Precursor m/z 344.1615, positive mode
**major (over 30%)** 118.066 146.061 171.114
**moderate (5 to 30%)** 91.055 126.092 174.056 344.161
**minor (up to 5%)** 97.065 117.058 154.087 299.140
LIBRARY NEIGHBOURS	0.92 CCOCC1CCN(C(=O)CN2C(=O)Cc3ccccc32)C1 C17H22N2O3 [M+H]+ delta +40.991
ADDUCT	[M+H]+
NEUTRAL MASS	343.1532
CANDIDATE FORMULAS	C19H17N7 (-0.9 ppm), C14H28F2NO2PS (-1.2 ppm), C18H21N3O4 (+3.0 ppm), C14H27ClFNO5 (-5.7 ppm), C19H22FN3S (+6.9 ppm); 50 CHNOPSFCl formulas within 10 ppm
FORMULA	C18H21N3O4
FRAGMENTS	299.140 C17H19N2O3+, 174.056 C10H8NO2+, 171.114 C8H15N2O2+, 146.061 C9H8NO+, 126.092 C7H12NO+, 118.066 C8H8N+, 91.055 C7H7+
GROUPS	amide, lactam, benzene ring, pyrrolidine
SMILES	NC(=O)C12CCOCC1CN(C(=O)CN1C(=O)Cc3ccccc31)C2
INSTRUMENT	Bruker timsTOF Pro 2
COLLISION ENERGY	stepped 20/40/60 eV
CCS	180.7
